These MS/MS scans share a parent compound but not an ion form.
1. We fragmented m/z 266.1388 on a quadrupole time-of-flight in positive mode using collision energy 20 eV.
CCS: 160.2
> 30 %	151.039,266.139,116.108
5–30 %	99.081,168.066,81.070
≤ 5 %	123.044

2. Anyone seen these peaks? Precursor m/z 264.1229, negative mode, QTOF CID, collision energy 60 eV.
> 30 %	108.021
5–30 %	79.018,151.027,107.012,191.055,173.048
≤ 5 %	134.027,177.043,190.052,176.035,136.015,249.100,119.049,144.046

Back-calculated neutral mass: 265.1315 from 266.1388 as [M+H]+; 265.1302 from 264.1229 as [M-H]-.
Formula: C14H19NO4. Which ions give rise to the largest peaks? from the [M+H]+ precursor, 168.066 C8H10NO3+; 151.039 C8H7O3+; 116.108 C6H14NO+; 99.081 C6H11O+; 81.070 C6H9+. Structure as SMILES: COc1ccc(O)c(C(=O)NC2CCCOCC2)c1. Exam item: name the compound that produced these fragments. 2-hydroxy-5-methoxy-N-(oxepan-4-yl)benzamide.
